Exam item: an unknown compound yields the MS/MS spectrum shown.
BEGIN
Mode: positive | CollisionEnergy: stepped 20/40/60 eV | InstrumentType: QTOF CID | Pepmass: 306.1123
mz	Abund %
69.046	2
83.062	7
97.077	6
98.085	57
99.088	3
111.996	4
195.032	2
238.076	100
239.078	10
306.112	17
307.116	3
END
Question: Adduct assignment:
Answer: [M+H]+
Question: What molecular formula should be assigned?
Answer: C14H16ClN5O
Question: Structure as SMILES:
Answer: CN1CCN(C(=O)c2ccc(Cl)cn2)CC1c1ncc[nH]1
